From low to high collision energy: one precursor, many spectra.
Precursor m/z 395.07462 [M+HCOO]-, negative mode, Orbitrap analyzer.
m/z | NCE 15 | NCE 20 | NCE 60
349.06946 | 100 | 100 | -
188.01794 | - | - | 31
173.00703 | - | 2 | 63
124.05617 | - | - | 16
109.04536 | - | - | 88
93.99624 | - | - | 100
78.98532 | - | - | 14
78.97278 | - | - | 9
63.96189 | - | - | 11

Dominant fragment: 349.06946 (C13H18FN2O4S2-) at low energy, 93.99624 (CH4NO2S-) at high energy.
{"fragments": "349.06946 C13H18FN2O4S2-; 109.04536 C7H6F-; 93.99624 CH4NO2S-; 78.98532 CH3O2S-; 63.96189 O2S-", "formula": "C13H19FN2O4S2", "smiles": "Cc1ccc(S(=O)(=O)N2CCCC(NS(C)(=O)=O)C2)cc1F"}
